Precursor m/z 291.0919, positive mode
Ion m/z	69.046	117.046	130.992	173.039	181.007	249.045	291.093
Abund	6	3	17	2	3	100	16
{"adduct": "[M+H]+", "formula": "C13H14N4O2S", "fragments": "249.045 C10H9N4O2S+; 130.992 C3H3N2O2S+; 69.046 C3H5N2+", "smiles": "CC(C)n1cc(S(=O)(=O)Nc2ccccc2C#N)cn1", "instrument": "Bruker timsTOF Pro 2", "collision_energy": "20 eV", "ccs": "163.4"}
